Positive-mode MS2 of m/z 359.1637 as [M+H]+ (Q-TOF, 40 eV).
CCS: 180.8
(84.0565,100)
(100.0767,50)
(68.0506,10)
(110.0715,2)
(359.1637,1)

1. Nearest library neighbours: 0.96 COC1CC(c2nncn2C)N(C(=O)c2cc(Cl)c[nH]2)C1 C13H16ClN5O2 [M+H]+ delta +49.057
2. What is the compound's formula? C17H19FN6O2
3. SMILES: O(C)C1CC(c2nncn2C)N(C(=O)NCc2ccc(C#N)c(F)c2)C1
